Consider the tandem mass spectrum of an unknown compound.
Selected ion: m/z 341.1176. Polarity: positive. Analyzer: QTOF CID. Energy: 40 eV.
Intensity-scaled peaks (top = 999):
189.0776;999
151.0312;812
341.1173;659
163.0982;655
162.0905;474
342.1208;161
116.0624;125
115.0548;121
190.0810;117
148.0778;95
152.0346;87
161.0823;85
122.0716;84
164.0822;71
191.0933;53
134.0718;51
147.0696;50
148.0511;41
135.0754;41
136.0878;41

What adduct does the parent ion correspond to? [M+H]+. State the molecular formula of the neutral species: C18H17ClN4O. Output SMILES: Cc1nn(C)c2ncc(NC(=O)C3CCc4c(Cl)cccc43)cc12. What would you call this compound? 4-chloro-N-{1,3-dimethyl-1H-pyrazolo[3,4-b]pyridin-5-yl}-2,3-dihydro-1H-indene-1-carboxamide.
